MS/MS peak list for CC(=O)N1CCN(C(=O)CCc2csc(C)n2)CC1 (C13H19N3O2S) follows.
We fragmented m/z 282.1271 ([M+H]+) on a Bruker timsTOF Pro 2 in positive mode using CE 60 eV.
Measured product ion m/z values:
**abundant, >30%** 70.996 85.011 112.022 126.038
**less abundant, 5-30%** 87.092 154.033
